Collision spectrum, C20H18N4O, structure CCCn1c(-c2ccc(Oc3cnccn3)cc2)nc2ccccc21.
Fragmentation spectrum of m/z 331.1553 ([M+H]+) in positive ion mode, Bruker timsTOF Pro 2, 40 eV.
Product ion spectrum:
Mz 331.1559 intensity 89 assignment C20H19N4O+; Mz 303.1608 intensity 50 assignment C19H19N4+; Mz 289.1091 intensity 221 assignment C17H13N4O+; Mz 261.1144 intensity 1000 assignment C16H13N4+; Mz 234.1030 intensity 74; Mz 220.0876 intensity 21; Mz 92.0496 intensity 32
Collision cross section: 183.6
